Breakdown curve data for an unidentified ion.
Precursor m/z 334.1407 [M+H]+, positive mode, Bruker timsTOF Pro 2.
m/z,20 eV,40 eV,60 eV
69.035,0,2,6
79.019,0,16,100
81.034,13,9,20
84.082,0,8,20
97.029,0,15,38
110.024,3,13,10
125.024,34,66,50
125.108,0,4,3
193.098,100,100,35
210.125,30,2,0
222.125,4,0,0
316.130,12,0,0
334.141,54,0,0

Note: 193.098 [C10H13N2O2+] is the top peak at low CE, replaced by 79.019 [C5H3O+] once the energy is high.
1. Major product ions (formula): 316.130 C16H18N3O4+, 210.125 C10H16N3O2+, 193.098 C10H13N2O2+, 125.024 C6H5O3+, 110.024 C5H4NO2+, 97.029 C5H5O2+, 81.034 C5H5O+, 79.019 C5H3O+
2. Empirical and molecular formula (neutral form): C16H19N3O5
3. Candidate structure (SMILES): Cc1nc(C(C)(C)C)[nH]c(=O)c1C(=O)NCc1ccc(C(=O)O)o1
